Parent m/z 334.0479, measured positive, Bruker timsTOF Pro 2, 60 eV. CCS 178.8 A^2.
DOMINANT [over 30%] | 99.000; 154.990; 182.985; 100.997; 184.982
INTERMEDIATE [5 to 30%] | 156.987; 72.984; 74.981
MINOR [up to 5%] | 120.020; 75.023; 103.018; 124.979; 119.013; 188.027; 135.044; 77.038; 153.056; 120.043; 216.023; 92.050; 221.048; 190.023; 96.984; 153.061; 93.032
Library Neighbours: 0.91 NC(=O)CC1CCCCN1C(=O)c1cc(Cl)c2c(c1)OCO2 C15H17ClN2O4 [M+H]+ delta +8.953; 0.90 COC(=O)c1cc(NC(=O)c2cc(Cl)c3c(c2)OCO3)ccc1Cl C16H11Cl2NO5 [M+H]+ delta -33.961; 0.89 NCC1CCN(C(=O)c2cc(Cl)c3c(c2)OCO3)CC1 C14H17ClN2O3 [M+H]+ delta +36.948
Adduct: [M+H]+
Candidate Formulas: C16H12ClNO5 (+0.7 ppm), C10H7F4N7S (-4.1 ppm), C11H13Cl2F4N3 (-4.9 ppm), C10H10F2N5O4P (-9.7 ppm); 94 CHNOPSFCl formulas within 10 ppm
Formula: C16H12ClNO5
Fragments: 182.985 C8H4ClO3+; 154.990 C7H4ClO2+; 135.044 C8H7O2+; 124.979 C6H2ClO+; 119.013 C7H3O2+; 103.018 C7H3O+; 99.000 C5H4Cl+; 75.023 C6H3+
Smiles: COC(=O)c1cccc(NC(=O)c2cc(Cl)c3c(c2)OCO3)c1
